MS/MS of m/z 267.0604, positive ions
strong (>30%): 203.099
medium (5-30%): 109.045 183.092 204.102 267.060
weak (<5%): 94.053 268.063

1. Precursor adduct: [M+H]+
2. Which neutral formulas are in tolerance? C12H8F6 (+0.4 ppm), C12H11FN2O2S (+2.2 ppm), C7H7ClN10 (-4.7 ppm), C12H6N6O2 (-7.9 ppm), C13H12FO3P (+8.7 ppm); 38 CHNOPSFCl formulas within 10 ppm
3. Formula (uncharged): C12H11FN2O2S
4. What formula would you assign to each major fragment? 109.045 C7H6F+; 94.053 C5H6N2+
5. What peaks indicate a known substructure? 109.045 = fluorobenzyl
6. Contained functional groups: sulfonamide; benzene ring; pyridine; aryl fluoride
7. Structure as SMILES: O=S(=O)(Cc1ccc(F)cc1)Nc1cccnc1
8. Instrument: Bruker timsTOF Pro 2
9. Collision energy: 20 eV
10. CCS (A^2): 154.3
